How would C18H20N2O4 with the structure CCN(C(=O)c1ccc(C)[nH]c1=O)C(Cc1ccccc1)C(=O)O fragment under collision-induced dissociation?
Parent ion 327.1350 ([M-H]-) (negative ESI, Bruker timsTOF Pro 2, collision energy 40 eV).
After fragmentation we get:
TALL (> 30 %) | 147.0449 [C9H7O2-], 192.1028 [C11H14NO2-], 179.0819 [C9H11N2O2-], 108.0451 [C6H6NO-], 100.0401 [C4H6NO2-], 103.0550 [C8H7-]
MEDIUM (5–30 %) | 163.0507 [C8H7N2O2-], 107.0374 [C6H5NO-], 135.0320 [C7H5NO2-], 238.0871 [C15H12NO2-], 91.0546 [C7H7-], 210.0921
CCS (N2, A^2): 173.1
